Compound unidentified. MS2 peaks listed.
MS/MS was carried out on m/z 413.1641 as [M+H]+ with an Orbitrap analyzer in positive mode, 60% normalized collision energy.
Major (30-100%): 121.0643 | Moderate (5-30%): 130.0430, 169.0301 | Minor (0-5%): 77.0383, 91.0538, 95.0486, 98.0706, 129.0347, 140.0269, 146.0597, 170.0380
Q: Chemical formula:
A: C21H24N4O3S
Q: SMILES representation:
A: COc1ccc(CNC(=O)CSc2nnc(COc3ccccc3C)n2C)cc1
